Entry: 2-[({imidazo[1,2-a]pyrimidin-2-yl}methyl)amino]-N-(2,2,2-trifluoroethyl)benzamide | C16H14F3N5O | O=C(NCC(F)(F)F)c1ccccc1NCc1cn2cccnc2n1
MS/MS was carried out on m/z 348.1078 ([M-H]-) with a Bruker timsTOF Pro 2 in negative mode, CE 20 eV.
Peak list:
|m/z|INTENSITY|
|-----|-----|
|145.0401|2|
|176.0393|14|
|177.0465|12|
|233.0842|8|
|249.0784|20|
|260.0950|10|
|261.0787|10|
|276.0895|3|
|288.0901|72|
|308.0965|18|
|328.1021|100|
|348.1084|98|
Collision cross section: 176.9
